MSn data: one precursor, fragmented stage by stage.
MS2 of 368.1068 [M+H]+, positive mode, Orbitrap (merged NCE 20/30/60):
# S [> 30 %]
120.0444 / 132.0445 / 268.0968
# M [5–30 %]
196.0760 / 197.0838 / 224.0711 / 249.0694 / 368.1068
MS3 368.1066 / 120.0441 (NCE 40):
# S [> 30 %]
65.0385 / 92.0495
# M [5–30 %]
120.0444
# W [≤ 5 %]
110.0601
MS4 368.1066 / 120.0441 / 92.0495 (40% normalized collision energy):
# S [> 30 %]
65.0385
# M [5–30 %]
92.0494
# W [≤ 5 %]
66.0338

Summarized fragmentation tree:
C19H18N3O3S+, minus C12H12N2O2S gives C7H6NO+, minus CO gives C6H6N+
1. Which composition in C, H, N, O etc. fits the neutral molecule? C19H17N3O3S
2. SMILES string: COc1cccc(C=Nc2ccccc2C(=O)Nc2nccs2)c1OC
